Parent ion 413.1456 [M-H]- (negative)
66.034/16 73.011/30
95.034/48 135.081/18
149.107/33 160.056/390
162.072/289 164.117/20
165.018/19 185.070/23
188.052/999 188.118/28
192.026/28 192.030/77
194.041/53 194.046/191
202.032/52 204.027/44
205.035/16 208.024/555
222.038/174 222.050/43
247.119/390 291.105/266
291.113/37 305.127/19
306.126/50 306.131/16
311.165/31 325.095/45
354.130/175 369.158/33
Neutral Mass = 414.1526
Candidate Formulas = C21H23FN4O2S (+0.7 ppm), C20H30O5S2 (-1.4 ppm), C13H27F5N4OS2 (-4.3 ppm), C16H32ClN2O4PS (+4.8 ppm), C11H27ClN10OS2 (+7.1 ppm); 165 CHNOPSFCl formulas within 10 ppm
Formula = C21H23FN4O2S
Smiles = CCN(CC)c1ccc(NC(=O)Cn2c(-c3ccc(F)cc3)c(C)sc2=O)cn1
Name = N-[6-(diethylamino)pyridin-3-yl]-2-[4-(4-fluorophenyl)-5-methyl-2-oxo-2,3-dihydro-1,3-thiazol-3-yl]acetamide
Instrument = Bruker timsTOF Pro 2
Collision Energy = 40 eV
Ccs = 209.0
